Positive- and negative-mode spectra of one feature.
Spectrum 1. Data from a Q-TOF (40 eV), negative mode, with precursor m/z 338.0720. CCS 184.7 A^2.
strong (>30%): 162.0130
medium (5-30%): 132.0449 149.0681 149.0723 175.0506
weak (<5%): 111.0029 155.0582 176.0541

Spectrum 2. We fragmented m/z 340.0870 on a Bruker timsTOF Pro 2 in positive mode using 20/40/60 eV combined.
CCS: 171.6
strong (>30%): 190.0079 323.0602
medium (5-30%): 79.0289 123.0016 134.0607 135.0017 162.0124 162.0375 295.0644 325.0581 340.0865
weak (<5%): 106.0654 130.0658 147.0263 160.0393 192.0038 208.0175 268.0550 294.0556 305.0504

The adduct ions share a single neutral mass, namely 339.0793 from 338.0720 as [M-H]-, 339.0797 from 340.0870 as [M+H]+.
1. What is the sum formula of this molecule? C16H13N5O2S
2. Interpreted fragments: from the [M-H]- precursor, 175.0506 C9H7N2O2-, 162.0130 C7H4N3S-, 149.0723 C8H9N2O-, 132.0449 C8H6NO-
3. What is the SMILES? Cc1ccc(C(N)=O)cc1NC(=O)c1csc(-c2cnccn2)n1
